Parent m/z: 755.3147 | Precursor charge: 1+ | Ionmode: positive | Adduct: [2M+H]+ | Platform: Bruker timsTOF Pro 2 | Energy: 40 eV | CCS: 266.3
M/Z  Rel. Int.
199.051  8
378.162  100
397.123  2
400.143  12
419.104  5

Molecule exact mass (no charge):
377.1540
Composition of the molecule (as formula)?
C22H20FN3O2
